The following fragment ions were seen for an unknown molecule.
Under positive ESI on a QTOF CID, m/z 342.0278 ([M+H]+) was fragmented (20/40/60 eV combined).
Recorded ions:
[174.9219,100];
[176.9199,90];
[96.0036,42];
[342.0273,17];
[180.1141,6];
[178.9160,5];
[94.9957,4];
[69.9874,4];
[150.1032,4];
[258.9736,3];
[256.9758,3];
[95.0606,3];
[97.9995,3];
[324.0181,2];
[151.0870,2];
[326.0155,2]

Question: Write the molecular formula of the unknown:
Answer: C13H16BrN3OS
Question: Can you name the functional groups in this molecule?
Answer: secondary amine, thiophene, imidazole, aryl bromide
Question: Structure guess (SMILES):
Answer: c1cnc(C2OCCC2NCc2ccc(Br)s2)n1C
